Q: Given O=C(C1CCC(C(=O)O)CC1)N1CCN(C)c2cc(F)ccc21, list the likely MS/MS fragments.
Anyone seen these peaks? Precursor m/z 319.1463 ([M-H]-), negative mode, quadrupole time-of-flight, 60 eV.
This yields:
165.084 17%; 163.068 4%; 153.055 10%; 150.060 100%; 148.044 44%; 135.036 16%; 110.041 85%; 109.067 2%; 95.031 13%
CCS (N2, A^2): 181.2
